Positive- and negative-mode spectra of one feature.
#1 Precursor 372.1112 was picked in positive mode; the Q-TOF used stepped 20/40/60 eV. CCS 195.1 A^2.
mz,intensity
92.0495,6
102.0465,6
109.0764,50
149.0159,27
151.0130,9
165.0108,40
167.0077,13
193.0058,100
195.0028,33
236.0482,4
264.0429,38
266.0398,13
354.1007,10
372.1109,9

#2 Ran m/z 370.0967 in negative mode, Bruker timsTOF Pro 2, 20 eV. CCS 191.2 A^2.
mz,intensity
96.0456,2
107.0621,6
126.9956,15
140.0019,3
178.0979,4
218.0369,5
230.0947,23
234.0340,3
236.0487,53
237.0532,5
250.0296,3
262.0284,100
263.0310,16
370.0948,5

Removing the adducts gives 371.1039 from 372.1112 as [M+H]+; 371.1040 from 370.0967 as [M-H]-.
formula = C19H18ClN3O3
fragments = from the [M+H]+ precursor, 264.0429 C13H11ClNO3+; 193.0058 C10H6ClO2+; 165.0108 C9H6ClO+; 149.0159 C9H6Cl+; 109.0764 C6H9N2+
smiles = c1cnc(NC(=O)CN(C)C(=O)C2=Cc3cc(Cl)ccc3OC2)cc1C
